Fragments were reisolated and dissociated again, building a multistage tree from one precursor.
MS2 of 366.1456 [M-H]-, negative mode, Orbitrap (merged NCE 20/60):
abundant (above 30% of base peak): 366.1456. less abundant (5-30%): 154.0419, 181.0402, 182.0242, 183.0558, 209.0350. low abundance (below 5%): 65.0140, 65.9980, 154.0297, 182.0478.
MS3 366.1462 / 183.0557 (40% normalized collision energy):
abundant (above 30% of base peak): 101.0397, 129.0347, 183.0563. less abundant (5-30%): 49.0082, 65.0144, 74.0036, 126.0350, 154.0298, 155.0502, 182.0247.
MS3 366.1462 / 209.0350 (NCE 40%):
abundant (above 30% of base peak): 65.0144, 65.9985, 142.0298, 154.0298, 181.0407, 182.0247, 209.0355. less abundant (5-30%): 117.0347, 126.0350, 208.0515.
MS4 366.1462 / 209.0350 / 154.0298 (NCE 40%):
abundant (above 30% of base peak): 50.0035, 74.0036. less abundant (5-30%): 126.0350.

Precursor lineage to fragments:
C20H20N3O4-, minus C9H13NO3 gives C11H7N2O-
C20H20N3O4-, minus C8H15NO2 gives C12H5N2O2-, minus C2HNO gives C10H4NO-
{"formula": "C20H21N3O4", "smiles": "O=C(c1cn[nH]c1-c1cc2ccccc2o1)N1CCOC2(CCCOC2)C1"}
